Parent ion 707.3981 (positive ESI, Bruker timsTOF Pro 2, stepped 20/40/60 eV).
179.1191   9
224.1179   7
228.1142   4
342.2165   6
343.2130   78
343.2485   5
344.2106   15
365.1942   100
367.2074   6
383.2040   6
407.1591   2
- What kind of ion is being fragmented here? [2M+Na]+
- Based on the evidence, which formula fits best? C19H26N4O2
- Fragment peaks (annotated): 365.1942 C19H26N4NaO2+; 228.1142 C13H14N3O+
- Which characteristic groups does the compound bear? alcohol, urea, benzene ring, pyrazole
- Assigned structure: c1(-c2ccccc2)cc(NC(=O)NC2CCCCC2O)n(C(C)C)n1
